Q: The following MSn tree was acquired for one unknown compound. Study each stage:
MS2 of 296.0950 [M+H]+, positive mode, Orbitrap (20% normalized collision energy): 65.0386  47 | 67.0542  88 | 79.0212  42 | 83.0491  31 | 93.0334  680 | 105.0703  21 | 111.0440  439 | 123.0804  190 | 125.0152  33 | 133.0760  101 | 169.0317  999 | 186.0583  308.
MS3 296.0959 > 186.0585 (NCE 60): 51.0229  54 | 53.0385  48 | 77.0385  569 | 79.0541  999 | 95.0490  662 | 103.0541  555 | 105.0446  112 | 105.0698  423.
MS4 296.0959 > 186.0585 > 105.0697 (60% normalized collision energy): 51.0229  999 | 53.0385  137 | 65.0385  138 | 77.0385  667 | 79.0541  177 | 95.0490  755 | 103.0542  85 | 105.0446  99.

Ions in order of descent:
C14H18NO4S+ -(C6H6O2)-> C8H12NO2S+ -(H3NO2S)-> C8H9+
- Formula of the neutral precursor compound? C14H17NO4S
- Structure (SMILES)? Cc1ccc(S(=O)(=O)NC2C=CC(C(=O)O)C2)cc1C
